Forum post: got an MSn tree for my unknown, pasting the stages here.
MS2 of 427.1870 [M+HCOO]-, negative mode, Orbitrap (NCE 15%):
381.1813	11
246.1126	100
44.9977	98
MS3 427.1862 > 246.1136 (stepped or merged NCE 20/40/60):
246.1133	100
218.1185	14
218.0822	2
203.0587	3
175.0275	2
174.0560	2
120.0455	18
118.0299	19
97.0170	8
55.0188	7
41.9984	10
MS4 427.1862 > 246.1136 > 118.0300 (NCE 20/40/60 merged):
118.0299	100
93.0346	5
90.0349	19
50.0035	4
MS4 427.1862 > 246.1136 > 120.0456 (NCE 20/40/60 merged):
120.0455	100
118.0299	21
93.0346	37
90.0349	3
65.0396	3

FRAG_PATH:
C23H27N2O6- -(C9H11NO3)-> C14H16NO3- -(C7H12O2)-> C7H4NO-
C23H27N2O6- -(C9H11NO3)-> C14H16NO3- -(C7H10O2)-> C7H6NO-
What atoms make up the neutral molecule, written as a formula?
C22H26N2O4
Which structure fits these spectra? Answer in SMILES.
CCCOc1ccc(CNC(=O)C2CC(=O)N(c3ccc(OC)cc3)C2)cc1
Title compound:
1-(4-methoxyphenyl)-5-oxo-N-[(4-propoxyphenyl)methyl]pyrrolidine-3-carboxamide
